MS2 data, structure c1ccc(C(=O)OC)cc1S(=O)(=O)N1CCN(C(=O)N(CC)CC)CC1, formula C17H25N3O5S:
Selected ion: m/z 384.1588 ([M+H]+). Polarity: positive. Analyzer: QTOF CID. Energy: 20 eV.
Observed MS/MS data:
mz,intensity
72.0446,82
100.0764,999
311.0697,51
384.1588,87
CCS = 189.3
